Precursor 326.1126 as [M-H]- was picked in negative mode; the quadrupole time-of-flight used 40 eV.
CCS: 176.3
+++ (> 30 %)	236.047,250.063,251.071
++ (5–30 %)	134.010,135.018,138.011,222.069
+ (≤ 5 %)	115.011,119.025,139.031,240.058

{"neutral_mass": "327.1195", "formula": "C15H16F3N3O2", "groups": "amide, methoxy, benzene ring, imidazole, trifluoromethyl", "smiles": "COc1ccc(C)cc1C(C)NC(=O)c1nc[nH]c1C(F)(F)F"}
